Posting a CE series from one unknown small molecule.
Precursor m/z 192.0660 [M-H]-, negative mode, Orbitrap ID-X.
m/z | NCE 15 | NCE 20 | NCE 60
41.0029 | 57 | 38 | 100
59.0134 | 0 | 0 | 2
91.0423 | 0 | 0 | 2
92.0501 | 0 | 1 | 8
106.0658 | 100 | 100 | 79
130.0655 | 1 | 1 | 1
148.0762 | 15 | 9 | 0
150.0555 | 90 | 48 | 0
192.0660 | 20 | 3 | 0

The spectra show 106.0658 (C7H8N-) as the strongest signal at low energy, with 41.0029 (C2HO-) taking its place at high energy.
formula	C10H11NO3
smiles	CC(=O)N(C)c1ccccc1C(=O)O
